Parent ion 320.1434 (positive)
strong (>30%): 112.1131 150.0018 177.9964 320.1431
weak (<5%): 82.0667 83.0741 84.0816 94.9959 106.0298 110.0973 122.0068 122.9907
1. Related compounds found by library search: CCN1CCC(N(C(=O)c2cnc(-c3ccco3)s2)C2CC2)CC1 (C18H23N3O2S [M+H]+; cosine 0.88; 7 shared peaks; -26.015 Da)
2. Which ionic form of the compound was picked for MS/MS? [M+H]+
3. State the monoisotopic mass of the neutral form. 319.1354
4. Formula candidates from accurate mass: C16H18F5N (+0.6 ppm), C8H23ClFN7OS (+1.2 ppm), C16H21N3O2S (+2.1 ppm), C9H24ClFN5O2P (+6.6 ppm), C18H19F2NO2 (-7.1 ppm); 43 CHNOPSFCl formulas within 10 ppm
5. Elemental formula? C16H21N3O2S
6. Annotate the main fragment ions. 177.9964 C8H4NO2S+; 150.0018 C7H4NOS+; 122.0068 C6H4NS+; 112.1131 C7H14N+
7. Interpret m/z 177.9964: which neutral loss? C8H18N2
8. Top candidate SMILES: CN1CCC(CN(C)C(=O)c2cnc(-c3ccco3)s2)CC1
9. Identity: 2-(furan-2-yl)-N-methyl-N-[(1-methylpiperidin-4-yl)methyl]-1,3-thiazole-5-carboxamide
10. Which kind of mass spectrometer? Bruker timsTOF Pro 2
11. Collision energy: stepped 20/40/60 eV
12. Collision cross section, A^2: 175.7
